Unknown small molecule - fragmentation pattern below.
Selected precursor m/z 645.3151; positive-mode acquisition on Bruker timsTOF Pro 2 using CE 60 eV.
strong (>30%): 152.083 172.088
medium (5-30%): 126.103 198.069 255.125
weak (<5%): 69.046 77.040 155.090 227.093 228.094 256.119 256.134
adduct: [2M+H]+
precursor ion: C34H37N12O2+
fragments: 255.125 C14H15N4O+; 172.088 C10H10N3+; 152.083 C7H10N3O+; 126.103 C6H12N3+; 69.046 C3H5N2+
formula: C17H18N6O
groups: urea; benzene ring; imidazole
name: 3-[3-(1H-imidazol-1-yl)propyl]-1-(6-phenylpyridazin-3-yl)urea
smiles: O=C(NCCCn1ccnc1)Nc1ccc(-c2ccccc2)nn1
